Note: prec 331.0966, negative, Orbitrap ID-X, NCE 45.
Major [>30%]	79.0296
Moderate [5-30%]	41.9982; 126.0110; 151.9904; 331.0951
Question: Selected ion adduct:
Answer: [M-H]-
Question: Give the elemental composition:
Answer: C16H17ClN4O2
Question: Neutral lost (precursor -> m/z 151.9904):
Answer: C9H13N3O
Question: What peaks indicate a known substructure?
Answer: 41.9982 = cyanate
Question: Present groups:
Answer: amide; benzene ring; aryl chloride
Question: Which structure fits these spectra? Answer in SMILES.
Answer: CC(C)CNC(=O)c1ccc(NC(=O)c2ccnnc2)cc1Cl
